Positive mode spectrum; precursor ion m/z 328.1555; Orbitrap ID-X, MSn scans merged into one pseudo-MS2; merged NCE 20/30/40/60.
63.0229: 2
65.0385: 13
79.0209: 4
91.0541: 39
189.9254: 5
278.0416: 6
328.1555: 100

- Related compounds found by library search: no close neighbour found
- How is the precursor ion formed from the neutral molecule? [M+Na]+
- Proposed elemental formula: C14H27NO4S
- Formula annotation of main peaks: 91.0541 C7H7+; 65.0385 C5H5+
- Substructure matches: ester, methoxy, sulfonamide
- SMILES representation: COC(=O)C(C)(C)CS(=O)(=O)N1CC(C)CCCC1C
